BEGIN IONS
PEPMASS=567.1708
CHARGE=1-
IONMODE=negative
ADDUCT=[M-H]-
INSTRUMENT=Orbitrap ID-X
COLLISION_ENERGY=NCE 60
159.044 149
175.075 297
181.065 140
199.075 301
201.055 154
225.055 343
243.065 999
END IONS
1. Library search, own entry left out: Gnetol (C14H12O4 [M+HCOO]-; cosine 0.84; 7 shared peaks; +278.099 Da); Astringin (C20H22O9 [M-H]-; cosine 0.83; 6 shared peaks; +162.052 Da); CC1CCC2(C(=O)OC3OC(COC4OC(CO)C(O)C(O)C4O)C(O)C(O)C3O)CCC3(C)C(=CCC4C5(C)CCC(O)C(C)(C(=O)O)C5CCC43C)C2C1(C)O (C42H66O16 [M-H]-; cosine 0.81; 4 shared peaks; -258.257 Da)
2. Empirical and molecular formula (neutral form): C26H32O14
3. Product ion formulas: 243.065 C14H11O4-; 225.055 C14H9O3-; 201.055 C12H9O3-; 199.075 C13H11O2-; 159.044 C10H7O2-
4. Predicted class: Stilbene glycosides
5. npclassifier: Shikimates and Phenylpropanoids / Stilbenoids / Monomeric stilbenes
6. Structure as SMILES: OCC1OC(Oc2cc(O)cc(C=Cc3ccc(OC4OC(CO)C(O)C(O)C4O)cc3O)c2)C(O)C(O)C1O
7. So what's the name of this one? Mulberroside A
